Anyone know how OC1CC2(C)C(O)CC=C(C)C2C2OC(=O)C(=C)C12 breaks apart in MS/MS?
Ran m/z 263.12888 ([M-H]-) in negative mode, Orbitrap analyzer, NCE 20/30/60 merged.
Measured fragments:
185.09665, 5; 190.09944, 18; 201.12765, 47; 219.13792, 37; 245.11693, 7; 263.12740, 100
